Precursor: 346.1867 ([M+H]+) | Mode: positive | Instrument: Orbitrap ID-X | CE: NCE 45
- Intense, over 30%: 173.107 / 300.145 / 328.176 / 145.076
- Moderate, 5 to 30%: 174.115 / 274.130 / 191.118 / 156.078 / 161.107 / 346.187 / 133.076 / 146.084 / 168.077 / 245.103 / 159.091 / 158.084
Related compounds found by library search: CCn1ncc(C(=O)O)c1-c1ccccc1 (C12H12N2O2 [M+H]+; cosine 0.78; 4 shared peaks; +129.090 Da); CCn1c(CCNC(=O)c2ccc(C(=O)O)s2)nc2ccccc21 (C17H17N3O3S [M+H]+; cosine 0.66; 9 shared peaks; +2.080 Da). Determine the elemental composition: C17H23N5O3. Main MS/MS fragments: 328.176 C17H22N5O2+; 300.145 C15H18N5O2+; 174.115 C11H14N2+; 173.107 C11H13N2+; 145.076 C9H9N2+. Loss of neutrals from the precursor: H2O (water) to 328.176. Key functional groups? alcohol; methoxy; pyridine; piperidine; pyrimidine. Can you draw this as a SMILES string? COc1cc(OC)nc(NCc2ccnc(N3CCCC(O)C3)c2)n1.
